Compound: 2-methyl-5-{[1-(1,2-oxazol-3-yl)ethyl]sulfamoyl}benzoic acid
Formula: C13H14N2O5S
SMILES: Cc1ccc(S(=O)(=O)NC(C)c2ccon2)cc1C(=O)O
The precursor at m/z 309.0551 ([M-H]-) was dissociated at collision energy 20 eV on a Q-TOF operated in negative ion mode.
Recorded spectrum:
major (> 30 %): 68.015 [C3H2NO-]	175.018 [C5H7N2O3S-]	196.044 [C9H10NO2S-]	240.035 [C10H10NO4S-]	309.056 [C13H13N2O5S-]
moderate (5–30 %): 105.997 [C2H4NO2S-]	265.066 [C12H13N2O3S-]
minor (≤ 5 %): 154.009 [C7H6O2S-]	155.016 [C7H7O2S-]	170.027 [C7H8NO2S-]	199.005
CCS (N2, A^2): 164.7
